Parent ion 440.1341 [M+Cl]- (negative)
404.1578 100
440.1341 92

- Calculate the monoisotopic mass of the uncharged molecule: 405.1664
- Molecular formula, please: C21H22F3N3O2
- Annotate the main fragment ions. 404.1578 C21H21F3N3O2-
- Structure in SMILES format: c1ccc(C(F)(F)F)cc1C(=O)NCC(=O)NC1CCN(Cc2ccccc2)C1
- Which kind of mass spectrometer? Orbitrap ID-X
- CE: 15% (normalized)
